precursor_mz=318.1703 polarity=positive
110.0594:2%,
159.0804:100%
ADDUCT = [M+H]+
FORMULA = C18H23NO4
SMILES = COCC1(C(=O)O)CCN(C(=O)c2ccc3c(c2)CCCC3)C1
INSTRUMENT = Orbitrap ID-X
COLLISION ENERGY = 30% (normalized)
